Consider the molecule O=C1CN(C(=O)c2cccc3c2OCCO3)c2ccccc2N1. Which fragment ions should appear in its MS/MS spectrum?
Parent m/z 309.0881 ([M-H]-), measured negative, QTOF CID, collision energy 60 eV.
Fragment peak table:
79.018 (33), 91.019 (208), 102.035 (97), 108.019 (21), 109.029 (208), 117.046 (999), 129.045 (30), 132.033 (264), 133.041 (437), 135.046 (56), 145.041 (618), 180.069 (26), 181.074 (25), 181.077 (23), 237.066 (23)
